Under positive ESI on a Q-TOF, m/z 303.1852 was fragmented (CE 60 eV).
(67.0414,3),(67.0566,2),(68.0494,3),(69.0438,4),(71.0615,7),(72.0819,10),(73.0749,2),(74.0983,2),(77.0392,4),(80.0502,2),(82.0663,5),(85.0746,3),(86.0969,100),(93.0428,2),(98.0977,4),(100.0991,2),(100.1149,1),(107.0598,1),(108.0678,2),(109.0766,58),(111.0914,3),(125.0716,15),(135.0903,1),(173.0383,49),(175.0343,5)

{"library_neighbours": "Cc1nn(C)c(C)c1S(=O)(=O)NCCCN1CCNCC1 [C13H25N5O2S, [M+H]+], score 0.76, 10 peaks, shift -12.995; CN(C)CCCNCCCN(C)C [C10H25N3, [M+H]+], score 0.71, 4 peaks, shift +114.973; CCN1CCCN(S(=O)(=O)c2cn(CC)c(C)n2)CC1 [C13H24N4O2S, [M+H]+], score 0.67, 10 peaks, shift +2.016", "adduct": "[M+H]+", "formula": "C13H26N4O2S", "precursor_ion": "C13H27N4O2S+", "smiles": "CCN(CC)CCCNS(=O)(=O)c1c(C)nn(C)c1C", "name": "N-[3-(diethylamino)propyl]-1,3,5-trimethyl-1H-pyrazole-4-sulfonamide"}
